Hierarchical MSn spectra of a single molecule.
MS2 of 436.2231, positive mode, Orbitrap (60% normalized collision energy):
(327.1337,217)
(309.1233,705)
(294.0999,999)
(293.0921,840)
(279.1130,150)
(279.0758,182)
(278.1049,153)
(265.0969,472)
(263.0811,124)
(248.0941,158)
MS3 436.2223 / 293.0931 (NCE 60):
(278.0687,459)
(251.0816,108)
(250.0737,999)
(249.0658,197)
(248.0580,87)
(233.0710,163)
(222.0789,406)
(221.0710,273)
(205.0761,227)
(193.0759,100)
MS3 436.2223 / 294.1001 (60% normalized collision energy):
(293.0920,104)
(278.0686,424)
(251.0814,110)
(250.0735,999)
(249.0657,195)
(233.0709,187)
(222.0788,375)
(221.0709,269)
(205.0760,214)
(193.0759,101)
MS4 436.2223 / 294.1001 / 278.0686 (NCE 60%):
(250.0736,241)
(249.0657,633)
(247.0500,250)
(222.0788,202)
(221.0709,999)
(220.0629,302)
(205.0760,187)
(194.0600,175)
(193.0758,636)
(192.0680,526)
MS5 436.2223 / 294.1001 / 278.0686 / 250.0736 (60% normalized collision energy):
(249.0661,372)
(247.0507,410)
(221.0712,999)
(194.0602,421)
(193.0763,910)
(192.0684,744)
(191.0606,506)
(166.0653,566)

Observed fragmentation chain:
C25H30N3O4+, minus C8H17NO gives C17H13N2O3+
C25H30N3O4+, minus C8H16NO gives C17H14N2O3+, minus CH4 gives C16H10N2O3+, minus CO gives C15H10N2O2+
{"adduct": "[M+H]+", "formula": "C25H29N3O4", "smiles": "COc1ccc(Nc2cc(C(=O)N3CCCC(C)C3)nc3cc(OC)c(OC)cc23)cc1", "name": "6,7-DIMETHOXY-N-(4-METHOXYPHENYL)-2-(3-METHYLPIPERIDINE-1-CARBONYL)QUINOLIN-4-AMINE"}
